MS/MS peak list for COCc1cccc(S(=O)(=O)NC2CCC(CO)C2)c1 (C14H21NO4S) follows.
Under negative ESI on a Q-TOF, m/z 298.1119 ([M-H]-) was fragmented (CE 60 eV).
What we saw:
Peak m/z | Relative
:--- | :---
61.971 | 0.15
63.962 | 0.29
77.967 | 0.14
78.974 | 0.16
79.982 | 0.69
105.058 | 0.35
106.067 | 1.00
107.050 | 0.51
112.077 | 0.29
136.076 | 0.63
169.019 | 0.68
200.039 | 0.36
CCS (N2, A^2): 169.9
